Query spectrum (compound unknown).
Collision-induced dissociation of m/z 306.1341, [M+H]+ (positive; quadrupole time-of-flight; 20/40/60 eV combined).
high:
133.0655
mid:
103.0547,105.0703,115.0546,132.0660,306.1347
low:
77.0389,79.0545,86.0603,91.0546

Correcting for [M+H]+, the parent compound comes out at 306.1341 - 1.0073 = 305.1268 Da.
The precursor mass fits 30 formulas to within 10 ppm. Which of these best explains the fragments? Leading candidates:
C9H19N7O3S -0.6 ppm, 96%
C16H19NO5 +1.6 ppm, 100%
C17H15N5O -2.7 ppm, 96%
Under C16H19NO5, m/z 132.0660 reads as C5H10NO3+; under C17H15N5O it has no valid formula.
Formula C16H19NO5 matches the most product ion signal (+1.6 ppm, 8 rings plus double bonds).
Main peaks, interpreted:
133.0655 C9H9O+, loss of C7H11NO4
132.0660 C5H10NO3+, loss of C11H10O2
115.0546 C9H7+, loss of C7H13NO5
105.0703 C8H9+, loss of C8H11NO5
103.0547 C8H7+, loss of C8H13NO5
Explained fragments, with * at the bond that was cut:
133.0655 *C1OCCc2ccccc21
132.0660 *N1CCOC(C(=O)O)C1
105.0703 *CCc1ccccc1*
103.0547 *CCc1ccccc1*
All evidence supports C16H19NO5 with the connectivity O=C(O)C1CN(C(=O)CC2OCCc3ccccc32)CCO1.
